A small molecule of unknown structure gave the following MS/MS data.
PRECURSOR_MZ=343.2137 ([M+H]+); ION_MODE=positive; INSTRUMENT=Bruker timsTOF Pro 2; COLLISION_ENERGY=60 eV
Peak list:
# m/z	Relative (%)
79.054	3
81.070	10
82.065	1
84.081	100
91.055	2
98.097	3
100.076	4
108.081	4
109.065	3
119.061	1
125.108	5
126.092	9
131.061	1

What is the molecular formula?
C19H26N4O2
Give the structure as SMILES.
CC(=O)N1CCCCC1CC(=O)NCCCn1cnc2ccccc21
